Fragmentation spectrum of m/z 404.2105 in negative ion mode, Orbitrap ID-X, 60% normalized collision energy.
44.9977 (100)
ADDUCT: [M+HCOO]-
FORMULA: C19H26FN5O
GROUPS: aniline nitrogen; urea; benzene ring; piperidine; pyrazole; aryl fluoride
SMILES: CCn1nc(C)c(NC(=O)NC2CCCN(c3ccccc3F)C2)c1C
